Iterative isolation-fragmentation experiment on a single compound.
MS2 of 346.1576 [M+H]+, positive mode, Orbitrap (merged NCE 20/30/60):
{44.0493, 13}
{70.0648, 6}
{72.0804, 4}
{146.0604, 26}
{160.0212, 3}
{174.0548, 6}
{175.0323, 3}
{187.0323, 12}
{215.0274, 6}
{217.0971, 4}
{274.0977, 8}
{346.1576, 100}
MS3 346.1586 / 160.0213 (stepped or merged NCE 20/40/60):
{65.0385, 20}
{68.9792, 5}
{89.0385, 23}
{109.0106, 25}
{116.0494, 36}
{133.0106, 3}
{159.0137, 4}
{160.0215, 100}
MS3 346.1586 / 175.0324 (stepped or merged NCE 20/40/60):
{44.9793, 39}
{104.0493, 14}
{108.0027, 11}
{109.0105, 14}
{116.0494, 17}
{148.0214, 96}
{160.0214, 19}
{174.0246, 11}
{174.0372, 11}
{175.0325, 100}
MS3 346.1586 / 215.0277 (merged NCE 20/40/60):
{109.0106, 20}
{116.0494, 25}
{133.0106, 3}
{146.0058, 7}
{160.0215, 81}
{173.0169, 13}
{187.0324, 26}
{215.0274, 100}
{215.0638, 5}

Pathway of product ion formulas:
C18H24N3O2S+, minus C9H18N2O2 gives C9H6NS+
C18H24N3O2S+, minus C9H17NO2 gives C9H7N2S+
C18H24N3O2S+, minus C7H17NO gives C11H7N2OS+
{"formula": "C18H23N3O2S", "smiles": "CCCCOCCCN1CC(=O)C(c2nc3ccccc3s2)=C1N", "name": "(Chimeric precursor selection)"}
